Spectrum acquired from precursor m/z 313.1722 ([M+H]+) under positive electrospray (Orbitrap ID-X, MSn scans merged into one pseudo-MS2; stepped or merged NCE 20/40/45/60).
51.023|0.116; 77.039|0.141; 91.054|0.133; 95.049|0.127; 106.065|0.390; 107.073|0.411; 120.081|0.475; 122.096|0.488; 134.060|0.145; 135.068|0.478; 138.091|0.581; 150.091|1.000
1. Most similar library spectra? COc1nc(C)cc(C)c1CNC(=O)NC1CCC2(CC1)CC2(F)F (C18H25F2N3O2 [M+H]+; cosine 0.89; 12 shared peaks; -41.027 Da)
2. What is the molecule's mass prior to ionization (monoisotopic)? 312.1649
3. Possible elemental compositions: C16H22F2N2O2 (0.0 ppm), C21H25Cl (+1.4 ppm), C11H23ClF2N6 (+2.7 ppm), C19H24N2S (-3.5 ppm); 15 CHNOPSFCl formulas within 5 ppm
4. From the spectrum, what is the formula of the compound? C16H22F2N2O2
5. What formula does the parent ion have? C16H23F2N2O2+
6. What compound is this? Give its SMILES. COc1nc(C)cc(C)c1CNC(=O)C1CCC(F)(F)CC1
